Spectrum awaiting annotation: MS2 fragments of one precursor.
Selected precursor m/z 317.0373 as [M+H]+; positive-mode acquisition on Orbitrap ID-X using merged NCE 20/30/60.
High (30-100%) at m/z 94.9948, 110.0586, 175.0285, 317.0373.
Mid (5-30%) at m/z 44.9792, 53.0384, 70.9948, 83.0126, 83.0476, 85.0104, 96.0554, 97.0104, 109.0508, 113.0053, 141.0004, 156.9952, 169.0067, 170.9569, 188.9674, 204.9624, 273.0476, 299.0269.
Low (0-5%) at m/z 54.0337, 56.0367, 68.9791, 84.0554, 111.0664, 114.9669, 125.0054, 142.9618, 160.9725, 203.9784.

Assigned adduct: [M+H]+. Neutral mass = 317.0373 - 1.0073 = 316.0300 Da.
Against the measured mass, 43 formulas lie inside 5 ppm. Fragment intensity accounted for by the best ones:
C10H12N4O4S2 +0.1 ppm, 100%
C8H6F2N8O2S -0.7 ppm, 82%
C9H10FN6O2PS -2.3 ppm, 95%
C10H10ClFN6OS -2.9 ppm, 84%
C11H5FN8OS +2.9 ppm, 74%
m/z 142.9618 fits C10H12N4O4S2 (as C5H3OS2+) and rules out C9H10FN6O2PS.
Looks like C10H12N4O4S2 is the answer: fragments fit, +0.1 ppm, RDBE 7.
Explaining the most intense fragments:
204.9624 C6H5O4S2+, loss of C4H8N4
175.0285 C4H7N4O2S+, loss of C6H6O2S
110.0586 C4H6N4+, loss of C6H7O4S2
94.9948 C5H3S+, loss of C5H10N4O4S
83.0476 C3H5N3+, loss of C7H8NO4S2
What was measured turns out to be Cc1cc(S(=O)(=O)NCCc2ncn[nH]2)sc1C(=O)O, i.e. C10H12N4O4S2.
